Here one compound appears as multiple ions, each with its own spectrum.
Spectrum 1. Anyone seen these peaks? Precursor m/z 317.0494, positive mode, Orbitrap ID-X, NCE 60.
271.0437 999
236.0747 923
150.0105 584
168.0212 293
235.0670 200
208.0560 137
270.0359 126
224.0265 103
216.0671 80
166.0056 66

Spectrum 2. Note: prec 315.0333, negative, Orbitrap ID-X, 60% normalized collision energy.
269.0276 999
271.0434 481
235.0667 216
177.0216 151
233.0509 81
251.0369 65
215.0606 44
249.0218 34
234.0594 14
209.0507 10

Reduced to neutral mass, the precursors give 316.0421 from 317.0494 as [M+H]+, 316.0406 from 315.0333 as [M-H]-.
formula: C16H10ClFN2O2
fragments: from the [M+H]+ precursor, 271.0437 C15H9ClFN2+; 270.0359 C15H8ClFN2+; 236.0747 C15H9FN2+; 235.0670 C15H8FN2+
smiles: c12nc(C(=O)O)cc(Nc3ccc(F)cc3)c1cccc2Cl
